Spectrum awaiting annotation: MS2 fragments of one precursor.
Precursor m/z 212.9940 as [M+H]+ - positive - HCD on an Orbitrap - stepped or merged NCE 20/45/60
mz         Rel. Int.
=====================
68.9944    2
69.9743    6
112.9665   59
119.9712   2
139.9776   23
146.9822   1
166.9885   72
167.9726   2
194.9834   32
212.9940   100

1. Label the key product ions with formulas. 194.9834 C5H2F3N2OS+, 166.9885 C4H2F3N2S+
2. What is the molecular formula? C5H3F3N2O2S
3. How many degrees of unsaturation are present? 4
4. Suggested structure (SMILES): Nc1nc(C(=O)O)c(C(F)(F)F)s1
